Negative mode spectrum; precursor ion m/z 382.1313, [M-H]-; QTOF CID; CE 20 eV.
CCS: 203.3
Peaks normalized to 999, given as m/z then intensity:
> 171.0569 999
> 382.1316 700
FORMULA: C22H17N5O2
NAME: N-[3-(2-methylpyrimidin-4-yl)phenyl]-6-oxo-1-phenyl-1,6-dihydropyridazine-3-carboxamide
SMILES: n1c(-c2cccc(NC(=O)c3ccc(=O)n(-c4ccccc4)n3)c2)ccnc1C
